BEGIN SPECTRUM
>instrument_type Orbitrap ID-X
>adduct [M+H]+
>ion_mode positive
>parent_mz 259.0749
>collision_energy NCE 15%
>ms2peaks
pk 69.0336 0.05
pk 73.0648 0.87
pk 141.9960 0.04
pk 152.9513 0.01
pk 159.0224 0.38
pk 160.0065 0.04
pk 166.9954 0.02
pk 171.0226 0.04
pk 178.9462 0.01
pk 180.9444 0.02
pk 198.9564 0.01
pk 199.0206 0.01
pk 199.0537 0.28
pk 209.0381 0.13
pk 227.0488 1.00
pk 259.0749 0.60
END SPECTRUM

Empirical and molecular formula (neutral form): C10H14N2O4S. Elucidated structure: COC(C)(C)C(=O)NCc1nc(C(=O)O)cs1.
